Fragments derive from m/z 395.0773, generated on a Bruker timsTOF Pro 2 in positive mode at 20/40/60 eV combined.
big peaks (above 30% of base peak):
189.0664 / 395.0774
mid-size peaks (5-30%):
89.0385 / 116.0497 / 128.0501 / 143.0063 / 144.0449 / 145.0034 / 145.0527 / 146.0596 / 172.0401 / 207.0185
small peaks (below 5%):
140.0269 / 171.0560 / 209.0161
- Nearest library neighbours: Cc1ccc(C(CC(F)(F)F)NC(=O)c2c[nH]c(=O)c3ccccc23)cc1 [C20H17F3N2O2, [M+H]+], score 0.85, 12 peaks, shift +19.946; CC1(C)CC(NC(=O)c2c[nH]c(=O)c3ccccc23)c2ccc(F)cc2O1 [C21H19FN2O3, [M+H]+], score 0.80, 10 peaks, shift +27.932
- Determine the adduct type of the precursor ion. [M+H]+
- Give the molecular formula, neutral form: C19H14ClF3N2O2
- IHD? 12
- Best-matching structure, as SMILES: O=C(NC(CC(F)(F)F)c1ccc(Cl)cc1)c1c[nH]c(=O)c2ccccc12
